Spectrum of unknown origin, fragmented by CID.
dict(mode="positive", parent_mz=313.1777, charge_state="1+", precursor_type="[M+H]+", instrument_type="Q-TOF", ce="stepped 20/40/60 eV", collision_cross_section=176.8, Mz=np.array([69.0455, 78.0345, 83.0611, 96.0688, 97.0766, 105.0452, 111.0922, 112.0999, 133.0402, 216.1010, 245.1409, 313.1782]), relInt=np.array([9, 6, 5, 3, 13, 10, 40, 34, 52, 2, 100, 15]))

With [M+H]+ as the ion type, we get M = 313.1777 - 1.0073 = 312.1704.
For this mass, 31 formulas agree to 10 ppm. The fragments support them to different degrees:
C16H20N6O +1.8 ppm, 97%
C16H28N2S2 +3.3 ppm, 78%
C9H25N6O4P +9.4 ppm, 73%
Note: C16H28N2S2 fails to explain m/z 133.0402, but C16H20N6O accounts for it as C7H5N2O+.
Top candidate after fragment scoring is C16H20N6O at +1.8 ppm with RDBE 10.
Interpreting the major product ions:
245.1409 C13H17N4O+, loss of C3H4N2
133.0402 C7H5N2O+, loss of C9H16N4
112.0999 C6H12N2+, loss of C10H9N4O
111.0922 C6H11N2+, loss of C10H10N4O
97.0766 C5H9N2+, loss of C11H12N4O
Bond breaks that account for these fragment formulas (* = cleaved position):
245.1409 *C1CN(C(=O)c2cc(C#N)cn2C)CCN1CC
133.0402 *C(=O)c1cc(C#N)cn1C
112.0999 *C1CN(*)CCN1CC
111.0922 *C1CN(*)CCN1CC
Final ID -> CCN1CCN(C(=O)c2cc(C#N)cn2C)CC1c1ncc[nH]1 | C16H20N6O
